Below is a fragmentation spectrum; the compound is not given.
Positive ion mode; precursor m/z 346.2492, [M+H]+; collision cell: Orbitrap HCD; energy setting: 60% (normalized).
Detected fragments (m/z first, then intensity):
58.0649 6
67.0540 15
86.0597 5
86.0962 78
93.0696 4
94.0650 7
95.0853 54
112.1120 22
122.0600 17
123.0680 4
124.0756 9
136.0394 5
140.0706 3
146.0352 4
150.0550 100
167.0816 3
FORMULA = C20H31N3O2
SMILES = C1CCCCN1C1(CNC(=O)Cc2ccc(OC)cn2)CCCCC1
